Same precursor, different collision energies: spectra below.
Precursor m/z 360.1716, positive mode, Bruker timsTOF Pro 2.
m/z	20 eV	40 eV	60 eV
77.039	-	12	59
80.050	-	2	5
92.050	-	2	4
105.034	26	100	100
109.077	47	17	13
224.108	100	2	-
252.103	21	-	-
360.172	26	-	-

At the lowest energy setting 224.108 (C15H14NO+) is the base peak; at the highest, 105.034 (C7H5O+) is.
Q: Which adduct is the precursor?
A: [M+H]+
Q: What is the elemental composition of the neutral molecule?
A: C22H21N3O2
Q: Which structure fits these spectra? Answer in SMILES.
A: c1cncc(CNC(=O)C(Cc2ccccc2)NC(=O)c2ccccc2)c1
